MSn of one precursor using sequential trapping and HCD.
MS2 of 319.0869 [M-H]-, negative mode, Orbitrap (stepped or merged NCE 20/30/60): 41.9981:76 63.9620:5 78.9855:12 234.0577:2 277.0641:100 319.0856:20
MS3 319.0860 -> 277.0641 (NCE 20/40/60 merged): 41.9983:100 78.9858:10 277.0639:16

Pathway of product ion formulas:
C14H15N4O3S- -(CH2N2)-> C13H13N2O3S-
Which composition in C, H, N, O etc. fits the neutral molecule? C14H16N4O3S. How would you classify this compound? Pyrroles / Substituted pyrroles. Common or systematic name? Eniporide. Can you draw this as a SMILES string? c1ccn(-c2cc(C)c(C(=O)N=C(N)N)cc2S(C)(=O)=O)c1.
